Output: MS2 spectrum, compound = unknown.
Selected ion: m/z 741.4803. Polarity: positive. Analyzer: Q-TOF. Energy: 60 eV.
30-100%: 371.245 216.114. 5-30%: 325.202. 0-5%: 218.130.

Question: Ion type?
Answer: [2M+H]+
Question: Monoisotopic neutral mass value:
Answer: 370.2369
Question: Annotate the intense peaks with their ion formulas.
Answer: 371.245 C21H31N4O2+; 325.202 C19H25N4O+; 216.114 C12H14N3O+
Question: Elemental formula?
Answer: C21H30N4O2
Question: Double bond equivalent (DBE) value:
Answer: 9
Question: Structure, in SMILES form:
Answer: n1c(C(C)(C)C)c2cc(C(=O)N3CCC4(CC(OCC)C4)C3)cnc2n1C
